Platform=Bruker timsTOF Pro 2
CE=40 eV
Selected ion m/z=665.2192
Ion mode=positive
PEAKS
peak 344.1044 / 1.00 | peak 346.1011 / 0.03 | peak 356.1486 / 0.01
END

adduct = [2M+Na]+
formula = C15H19N3O3S
